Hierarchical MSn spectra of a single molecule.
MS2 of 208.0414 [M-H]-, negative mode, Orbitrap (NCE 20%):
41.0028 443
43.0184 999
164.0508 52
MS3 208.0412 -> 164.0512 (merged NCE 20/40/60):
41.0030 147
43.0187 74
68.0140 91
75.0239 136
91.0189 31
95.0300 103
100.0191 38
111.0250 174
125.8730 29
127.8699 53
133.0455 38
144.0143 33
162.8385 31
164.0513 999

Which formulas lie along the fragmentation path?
C10H7FNO3- -(CO2)-> C9H7FNO-
FORMULA: C10H8FNO3
SMILES: O=C(O)C1CC(c2cccc(F)c2)=NO1
